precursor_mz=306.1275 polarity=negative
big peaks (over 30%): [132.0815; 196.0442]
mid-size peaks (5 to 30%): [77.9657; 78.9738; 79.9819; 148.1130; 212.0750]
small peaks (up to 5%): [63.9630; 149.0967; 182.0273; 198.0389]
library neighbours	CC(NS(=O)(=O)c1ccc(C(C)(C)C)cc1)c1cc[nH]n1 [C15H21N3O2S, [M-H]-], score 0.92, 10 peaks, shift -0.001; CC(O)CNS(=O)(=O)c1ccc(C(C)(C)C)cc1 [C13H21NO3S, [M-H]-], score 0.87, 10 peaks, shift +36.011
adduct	[M-H]-
candidate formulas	C12H19F2N3O4 (+1.3 ppm), C15H21N3O2S (-2.2 ppm), C7H20ClF2N7O2 (+4.1 ppm), C12H22FN3O3S (-5.9 ppm), C13H26NO3PS (-7.6 ppm); 32 CHNOPSFCl formulas within 10 ppm
formula	C15H21N3O2S
fragments	212.0750 C10H14NO2S-; 196.0442 C9H10NO2S-; 78.9738 HNO2S-
smiles	CC(NS(=O)(=O)c1ccc(C(C)(C)C)cc1)c1ncc[nH]1
name	4-tert-butyl-N-[(1R)-1-(1H-imidazol-2-yl)ethyl]benzene-1-sulfonamide
instrument	Bruker timsTOF Pro 2
collision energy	60 eV
ccs	177.1
